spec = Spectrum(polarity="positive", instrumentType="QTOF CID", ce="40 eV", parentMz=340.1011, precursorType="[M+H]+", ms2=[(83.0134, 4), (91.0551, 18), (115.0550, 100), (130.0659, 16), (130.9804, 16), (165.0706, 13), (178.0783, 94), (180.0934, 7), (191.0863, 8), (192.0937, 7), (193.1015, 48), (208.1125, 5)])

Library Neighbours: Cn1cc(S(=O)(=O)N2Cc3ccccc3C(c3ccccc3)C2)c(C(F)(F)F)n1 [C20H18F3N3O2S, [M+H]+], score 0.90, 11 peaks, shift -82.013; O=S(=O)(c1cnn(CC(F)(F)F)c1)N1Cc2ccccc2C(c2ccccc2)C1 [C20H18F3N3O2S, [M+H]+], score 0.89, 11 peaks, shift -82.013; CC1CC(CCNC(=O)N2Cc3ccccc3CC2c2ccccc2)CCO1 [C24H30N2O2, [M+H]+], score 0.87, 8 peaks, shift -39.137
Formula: C19H17NO3S
Rdbe: 12
Smiles: N1(S(=O)(=O)c2ccco2)Cc2ccccc2C(c2ccccc2)C1
